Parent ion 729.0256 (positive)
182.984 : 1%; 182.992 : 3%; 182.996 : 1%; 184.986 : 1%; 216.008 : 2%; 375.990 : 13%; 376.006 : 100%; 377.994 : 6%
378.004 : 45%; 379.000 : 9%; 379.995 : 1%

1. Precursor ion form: [2M+Na]+
2. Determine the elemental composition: C13H12ClN5OS2
3. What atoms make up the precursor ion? C26H24Cl2N10NaO2S4+
4. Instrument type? Bruker timsTOF Pro 2
5. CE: 40 eV
6. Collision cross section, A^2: 242.1
